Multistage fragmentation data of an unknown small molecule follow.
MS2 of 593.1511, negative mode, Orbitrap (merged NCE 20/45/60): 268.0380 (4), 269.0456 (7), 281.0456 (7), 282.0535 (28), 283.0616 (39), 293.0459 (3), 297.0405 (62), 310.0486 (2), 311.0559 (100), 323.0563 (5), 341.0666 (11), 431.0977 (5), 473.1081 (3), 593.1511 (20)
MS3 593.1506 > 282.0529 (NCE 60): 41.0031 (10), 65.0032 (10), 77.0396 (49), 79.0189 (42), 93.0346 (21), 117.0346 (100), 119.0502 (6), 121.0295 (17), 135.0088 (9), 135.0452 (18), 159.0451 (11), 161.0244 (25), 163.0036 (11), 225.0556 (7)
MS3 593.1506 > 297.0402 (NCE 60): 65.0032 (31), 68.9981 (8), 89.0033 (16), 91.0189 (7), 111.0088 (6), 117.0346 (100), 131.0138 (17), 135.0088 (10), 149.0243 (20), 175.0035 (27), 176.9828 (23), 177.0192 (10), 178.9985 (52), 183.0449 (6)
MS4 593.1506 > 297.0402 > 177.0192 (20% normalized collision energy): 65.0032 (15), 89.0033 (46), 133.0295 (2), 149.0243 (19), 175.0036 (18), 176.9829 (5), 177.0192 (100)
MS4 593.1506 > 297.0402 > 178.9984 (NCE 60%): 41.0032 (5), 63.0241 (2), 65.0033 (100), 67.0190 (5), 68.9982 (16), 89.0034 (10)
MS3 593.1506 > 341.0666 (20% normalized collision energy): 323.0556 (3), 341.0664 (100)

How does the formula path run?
C27H29O15- -(C11H19O10)-> C16H10O5-
C27H29O15- -(C11H20O9)-> C16H9O6-
C27H29O15- -(C9H16O8)-> C18H13O7-
1. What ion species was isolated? [M-H]-
2. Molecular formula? C27H30O15
3. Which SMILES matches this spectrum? O=c1cc(-c2ccc(O)cc2)oc2cc(OC3OC(CO)C(O)C(O)C3O)c(C3OC(CO)C(O)C(O)C3O)c(O)c12
4. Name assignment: Saponarin
5. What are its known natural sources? Plagiomnium cuspidatum, Hordeum vulgare, Bryonia dioica and 1 more
